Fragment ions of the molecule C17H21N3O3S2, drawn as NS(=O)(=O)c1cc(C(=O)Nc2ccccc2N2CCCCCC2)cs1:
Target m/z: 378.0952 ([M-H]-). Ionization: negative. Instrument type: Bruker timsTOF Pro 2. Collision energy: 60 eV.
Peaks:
- +++ over 30%: 77.965 80.980
- ++ 5 to 30%: 79.981
- + up to 5%: 126.117 345.091 362.075
Ion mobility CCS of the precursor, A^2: 205.7
